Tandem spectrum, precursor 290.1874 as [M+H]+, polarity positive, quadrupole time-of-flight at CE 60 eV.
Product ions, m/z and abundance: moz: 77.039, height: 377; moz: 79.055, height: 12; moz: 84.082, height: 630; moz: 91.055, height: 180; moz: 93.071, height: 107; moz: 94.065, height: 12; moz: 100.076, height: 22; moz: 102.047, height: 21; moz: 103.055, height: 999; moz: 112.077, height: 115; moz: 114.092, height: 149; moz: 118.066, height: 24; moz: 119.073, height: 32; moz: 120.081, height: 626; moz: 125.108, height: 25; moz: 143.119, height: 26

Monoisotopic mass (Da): 289.1790
Calculated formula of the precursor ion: C16H24N3O2+
Which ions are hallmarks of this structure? 120.081 = phenylalanine immonium, 91.055 = benzyl/tropylium, 84.082 = tetrahydropyridinium (piperidine type), 77.039 = phenyl
Candidate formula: C16H23N3O2
Unsaturation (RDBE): 7
Exam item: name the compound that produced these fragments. 1-(2-amino-3-phenylpropanoyl)-N-methylpiperidine-3-carboxamide
SMILES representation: c1ccccc1CC(N)C(=O)N1CCCC(C(=O)NC)C1
